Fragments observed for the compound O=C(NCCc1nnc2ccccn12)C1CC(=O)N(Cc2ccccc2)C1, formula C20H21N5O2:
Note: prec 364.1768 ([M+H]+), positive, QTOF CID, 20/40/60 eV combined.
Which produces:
91.055;25
93.045;7
134.072;7
146.072;38
163.099;18
236.119;3
245.104;8
364.179;100
Ion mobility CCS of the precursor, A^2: 176.8
